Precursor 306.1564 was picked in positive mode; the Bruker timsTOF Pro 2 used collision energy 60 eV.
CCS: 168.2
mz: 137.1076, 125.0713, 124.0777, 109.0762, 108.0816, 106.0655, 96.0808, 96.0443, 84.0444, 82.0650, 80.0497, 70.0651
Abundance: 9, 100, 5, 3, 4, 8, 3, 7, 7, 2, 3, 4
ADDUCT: [M+H]+
FORMULA: C14H19N5O3
SMILES: Cc1nc(C2CCCN2Cc2cc(=O)n(C)c(=O)n2C)no1
